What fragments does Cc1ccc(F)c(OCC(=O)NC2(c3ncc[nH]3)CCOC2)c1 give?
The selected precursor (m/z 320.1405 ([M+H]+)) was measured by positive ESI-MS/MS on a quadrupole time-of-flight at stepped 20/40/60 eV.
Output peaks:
69.046 24 C3H5N2+
78.035 24
81.045 87
82.053 40 C4H6N2+
91.055 26
93.045 32 C5H5N2+
95.061 67 C5H7N2+
107.061 92 C6H7N2+
108.068 102 C6H8N2+
109.042 138
109.076 454 C6H9N2+
111.061 33 C7H8F+
119.061 80 C7H7N2+
137.071 999 C7H9N2O+
139.056 139 C8H8FO+
184.077 72 C9H11FNO2+
320.141 737 C16H19FN3O3+
Collision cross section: 173.9
